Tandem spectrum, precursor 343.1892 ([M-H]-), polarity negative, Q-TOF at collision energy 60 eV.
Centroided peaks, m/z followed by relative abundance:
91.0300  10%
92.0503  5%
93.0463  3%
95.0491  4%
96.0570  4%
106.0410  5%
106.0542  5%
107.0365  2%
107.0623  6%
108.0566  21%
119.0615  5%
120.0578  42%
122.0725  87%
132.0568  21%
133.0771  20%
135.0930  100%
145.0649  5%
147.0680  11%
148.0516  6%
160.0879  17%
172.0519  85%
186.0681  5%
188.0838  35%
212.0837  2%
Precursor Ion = C17H23N6O2-
Fragments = 172.0519 C9H6N3O-; 135.0930 C8H11N2-; 122.0725 C6H8N3-
Formula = C17H24N6O2
Rdbe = 9
Groups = amide; methoxy; pyrrolidine; pyrimidine
Smiles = COC1CC(c2nc(C)n[nH]2)N(C(=O)c2cnc(C(C)C)nc2C)C1
